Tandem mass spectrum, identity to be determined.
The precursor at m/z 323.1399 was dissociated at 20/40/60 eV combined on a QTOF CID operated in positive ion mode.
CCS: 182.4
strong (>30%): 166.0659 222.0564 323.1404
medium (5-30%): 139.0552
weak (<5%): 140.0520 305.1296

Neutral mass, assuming [M+H]+: 323.1399 - 1.0073 = 322.1326 Da.
We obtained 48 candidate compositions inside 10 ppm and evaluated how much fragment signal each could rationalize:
C19H18N2O3 +2.7 ppm, 97%
C9H16F2N8O3 +4.0 ppm, 100%
C13H19N6O2P +5.9 ppm, 100%
C12H15FN8O2 +7.5 ppm, 100%
Fragment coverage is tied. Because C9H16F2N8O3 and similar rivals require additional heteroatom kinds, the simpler C19H18N2O3 is chosen (+2.7 ppm; RDBE 12).
My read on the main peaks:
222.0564 C14H8NO2+, loss of C5H11NO
166.0659 C12H8N+, loss of C7H11NO3
Final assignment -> 1-(2-phenyl-1,3-benzoxazole-6-carbonyl)piperidin-4-ol, C19H18N2O3, C1CC(O)CCN1C(=O)c1ccc2nc(-c3ccccc3)oc2c1
